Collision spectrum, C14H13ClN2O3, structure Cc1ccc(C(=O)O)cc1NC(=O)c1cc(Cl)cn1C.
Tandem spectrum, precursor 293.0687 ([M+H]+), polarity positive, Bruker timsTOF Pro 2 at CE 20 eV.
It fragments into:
mz	116.027	275.059	178.051	142.006	293.069
relative abundance	100	49	31	29	21
ann	C5H7ClN+	C14H12ClN2O2+	C9H8NO3+	C6H5ClNO+	C14H14ClN2O3+
Collision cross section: 169.2
